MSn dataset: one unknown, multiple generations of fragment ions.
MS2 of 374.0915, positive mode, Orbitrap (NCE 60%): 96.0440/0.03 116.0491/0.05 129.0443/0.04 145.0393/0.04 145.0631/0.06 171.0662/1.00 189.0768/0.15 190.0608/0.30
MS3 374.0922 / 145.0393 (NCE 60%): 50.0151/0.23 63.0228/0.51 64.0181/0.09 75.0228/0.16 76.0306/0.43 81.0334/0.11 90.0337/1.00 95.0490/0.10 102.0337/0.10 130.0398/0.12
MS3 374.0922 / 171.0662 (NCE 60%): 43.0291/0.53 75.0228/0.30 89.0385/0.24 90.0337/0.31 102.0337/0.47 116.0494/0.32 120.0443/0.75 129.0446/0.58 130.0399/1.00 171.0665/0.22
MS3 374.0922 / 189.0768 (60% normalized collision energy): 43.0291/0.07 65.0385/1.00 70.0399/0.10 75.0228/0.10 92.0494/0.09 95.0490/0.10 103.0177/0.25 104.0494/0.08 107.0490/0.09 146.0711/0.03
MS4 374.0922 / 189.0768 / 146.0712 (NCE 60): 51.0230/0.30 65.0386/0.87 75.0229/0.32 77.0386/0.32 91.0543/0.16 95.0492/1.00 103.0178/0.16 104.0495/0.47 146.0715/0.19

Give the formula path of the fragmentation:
C16H16N5O4S+, minus C7H9NO4S gives C9H7N4+
C16H16N5O4S+, minus C7H7NO3S gives C9H9N4O+, minus CHNO gives C8H8N3+
Ion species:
[M+H]+
Give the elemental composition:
C16H15N5O4S
Top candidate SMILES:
c1nncn1-c1ccc(C(=O)NS(=O)(=O)c2cccnc2OCC)cc1
